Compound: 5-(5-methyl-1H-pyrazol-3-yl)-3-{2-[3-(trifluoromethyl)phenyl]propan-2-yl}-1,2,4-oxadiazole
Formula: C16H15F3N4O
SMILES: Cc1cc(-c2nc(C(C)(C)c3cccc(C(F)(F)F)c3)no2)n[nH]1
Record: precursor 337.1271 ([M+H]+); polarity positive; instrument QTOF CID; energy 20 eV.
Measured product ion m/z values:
>30%: 187.074
5-30%: 109.040	159.042	212.069	229.095	317.121	337.127
<5%: 151.062
